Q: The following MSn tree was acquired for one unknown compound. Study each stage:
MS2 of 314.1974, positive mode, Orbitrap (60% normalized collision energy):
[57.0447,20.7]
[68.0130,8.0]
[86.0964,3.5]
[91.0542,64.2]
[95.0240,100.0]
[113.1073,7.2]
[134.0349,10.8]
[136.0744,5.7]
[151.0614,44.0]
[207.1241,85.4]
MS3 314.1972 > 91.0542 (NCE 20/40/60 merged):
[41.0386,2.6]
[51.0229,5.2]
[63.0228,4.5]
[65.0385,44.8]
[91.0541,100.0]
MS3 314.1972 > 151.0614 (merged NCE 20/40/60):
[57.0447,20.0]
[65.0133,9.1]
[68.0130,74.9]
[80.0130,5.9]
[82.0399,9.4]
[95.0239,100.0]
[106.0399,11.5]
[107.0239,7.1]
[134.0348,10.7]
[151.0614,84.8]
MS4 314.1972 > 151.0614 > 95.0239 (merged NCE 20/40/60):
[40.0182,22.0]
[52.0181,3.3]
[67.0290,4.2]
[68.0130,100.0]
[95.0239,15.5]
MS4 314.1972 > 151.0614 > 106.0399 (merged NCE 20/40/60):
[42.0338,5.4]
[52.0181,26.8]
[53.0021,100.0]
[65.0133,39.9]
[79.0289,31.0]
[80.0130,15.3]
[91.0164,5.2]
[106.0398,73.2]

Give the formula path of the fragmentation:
C17H24N5O+ -(C10H17N5O)-> C7H7+
C17H24N5O+ -(C11H17N)-> C6H7N4O+ -(C2H4N2)-> C4H3N2O+
C17H24N5O+ -(C11H17N)-> C6H7N4O+ -(CH3NO)-> C5H4N3+
Q: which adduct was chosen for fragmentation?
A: [M+H]+
Q: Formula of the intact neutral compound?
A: C17H23N5O
Q: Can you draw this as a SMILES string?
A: CCCCN(C)c1ncc(C(=O)NCc2ccccc2)c(N)n1
Q: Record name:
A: 4-AMINO-N-BENZYL-2-[BUTYL(METHYL)AMINO]PYRIMIDINE-5-CARBOXAMIDE
